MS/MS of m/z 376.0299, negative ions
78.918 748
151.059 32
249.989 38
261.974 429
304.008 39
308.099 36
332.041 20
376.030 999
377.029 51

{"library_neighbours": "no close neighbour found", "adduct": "[M-H]-", "neutral_mass": "377.0375", "formula": "C16H16BrN3O3", "diagnostic_ions": "78.918 = bromide", "smiles": "Cc1cc(C(=O)N2CCCC2C(=O)O)nn1-c1ccc(Br)cc1", "instrument": "Bruker timsTOF Pro 2", "collision_energy": "20/40/60 eV combined", "ccs": "245.7"}
